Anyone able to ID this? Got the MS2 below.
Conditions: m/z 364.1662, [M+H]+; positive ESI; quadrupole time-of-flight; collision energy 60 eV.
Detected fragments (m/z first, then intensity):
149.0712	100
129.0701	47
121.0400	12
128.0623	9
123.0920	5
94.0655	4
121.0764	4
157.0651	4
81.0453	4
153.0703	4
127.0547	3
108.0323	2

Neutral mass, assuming [M+H]+: 364.1662 - 1.0073 = 363.1589 Da.
Exam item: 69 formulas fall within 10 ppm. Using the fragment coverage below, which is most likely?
C14H21N9OS -0.1 ppm, 100%
C18H22FN3O4 -1.4 ppm, 100%
C21H21N3O3 +1.7 ppm, 100%
Result: C21H21N3O3 (+1.7 ppm, RDBE 13). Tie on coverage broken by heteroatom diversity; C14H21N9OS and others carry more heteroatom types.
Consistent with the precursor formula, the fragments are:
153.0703 C12H9+, loss of C9H13N3O3
149.0712 C8H9N2O+, loss of C13H13NO2
129.0701 C10H9+, loss of C11H13N3O3
128.0623 C10H8+, loss of C11H14N3O3
127.0547 C10H7+, loss of C11H15N3O3
123.0920 C7H11N2+, loss of C14H11NO3
121.0764 C7H9N2+, loss of C14H13NO3
121.0400 C6H5N2O+, loss of C15H17NO2
81.0453 C4H5N2+, loss of C17H17NO3
Substructure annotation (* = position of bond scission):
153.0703 *CC(*)c1ccc2ccccc2c1
149.0712 *C(=O)c1cnn2c1CCCC2
129.0701 *c1ccc2ccccc2c1
128.0623 *c1ccc2ccccc2c1
Formula C21H21N3O3 - structure O=C(O)CC(NC(=O)c1cnn2c1CCCC2)c1ccc2ccccc2c1.
